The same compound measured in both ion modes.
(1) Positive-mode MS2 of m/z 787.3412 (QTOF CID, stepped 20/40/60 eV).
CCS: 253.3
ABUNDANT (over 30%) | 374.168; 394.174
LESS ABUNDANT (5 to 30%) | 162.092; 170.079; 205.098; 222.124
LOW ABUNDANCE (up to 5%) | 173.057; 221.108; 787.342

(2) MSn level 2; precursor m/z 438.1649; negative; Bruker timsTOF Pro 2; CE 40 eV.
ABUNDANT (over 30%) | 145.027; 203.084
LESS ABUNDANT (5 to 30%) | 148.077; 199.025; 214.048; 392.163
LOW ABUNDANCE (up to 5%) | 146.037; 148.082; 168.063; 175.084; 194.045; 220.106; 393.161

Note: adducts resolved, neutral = 393.1670 from 787.3412 as [2M+H]+, 393.1667 from 438.1649 as [M+HCOO]-.
Formula	C20H22F3N3O2
Fragments	from the [2M+H]+ precursor, 394.174 C20H23F3N3O2+, 374.168 C20H22F2N3O2+, 173.057 C9H8F3+
Smiles	CC(NC(=O)NCc1ccc(C(=O)N(C)C)cc1)c1ccc(C(F)(F)F)cc1
